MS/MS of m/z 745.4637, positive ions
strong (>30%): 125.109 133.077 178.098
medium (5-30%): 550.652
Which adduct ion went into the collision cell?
[2M+H]+
Empirical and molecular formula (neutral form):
C19H28N6O2
Fragment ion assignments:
178.098 C9H12N3O+, 133.077 C8H9N2+, 125.109 C7H13N2+
SMILES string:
c1(C2CCCCC2)noc(C(C)NC(=O)N2CCCC2c2cnn(C)c2)n1
Instrument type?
Bruker timsTOF Pro 2
Collision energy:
60 eV
Collision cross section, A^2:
261.2
